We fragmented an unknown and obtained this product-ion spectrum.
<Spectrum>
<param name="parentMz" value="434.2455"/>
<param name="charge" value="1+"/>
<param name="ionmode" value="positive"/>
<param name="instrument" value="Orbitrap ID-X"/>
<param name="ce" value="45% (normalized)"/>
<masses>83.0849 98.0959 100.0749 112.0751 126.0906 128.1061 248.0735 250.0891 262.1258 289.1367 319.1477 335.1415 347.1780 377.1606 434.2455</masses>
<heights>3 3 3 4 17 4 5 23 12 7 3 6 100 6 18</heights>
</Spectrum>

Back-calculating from [M+H]+, 434.2455 - 1.0073 yields a neutral mass of 433.2382 Da.
We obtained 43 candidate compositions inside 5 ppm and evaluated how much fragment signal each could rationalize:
C16H32FN9O2S -0.3 ppm, 89%
C15H31N9O6 -3.5 ppm, 95%
C23H35N3O3S -3.9 ppm, 95%
Product-ion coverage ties C23H35N3O3S with C15H31N9O6; formula assigned as C23H35N3O3S (-3.9 ppm, RDBE 8).
How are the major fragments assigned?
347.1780 C19H27N2O2S+, loss of morpholine (C4H9NO)
335.1415 C17H23N2O3S+, loss of C6H13N
289.1367 C16H21N2OS+, loss of C7H15NO2
262.1258 C15H20NOS+, loss of C8H16N2O2
250.0891 C13H16NO2S+, loss of C10H20N2O
248.0735 C13H14NO2S+, loss of C10H22N2O
128.1061 C7H14NO+, loss of C16H22N2O2S
126.0906 C7H12NO+, loss of C16H24N2O2S
112.0751 C6H10NO+, loss of C17H26N2O2S
Assign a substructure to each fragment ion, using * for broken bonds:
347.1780 *CCCNC(=O)C1CCc2sc(C(=O)N3CCCCCC3)cc2C1
335.1415 *C(=O)c1cc2c(s1)CCC(C(=O)NCCCN1CCOCC1)C2
262.1258 *C1CCc2sc(C(=O)N3CCCCCC3)cc2C1
250.0891 *CCCNC(=O)C1CCc2sc(C(*)=O)cc2C1
Structure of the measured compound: 2-(AZEPANE-1-CARBONYL)-N-[3-(MORPHOLIN-4-YL)PROPYL]-4,5,6,7-TETRAHYDRO-1-BENZOTHIOPHENE-5-CARBOXAMIDE, C23H35N3O3S, O=C(NCCCN1CCOCC1)C1CCc2sc(C(=O)N3CCCCCC3)cc2C1.
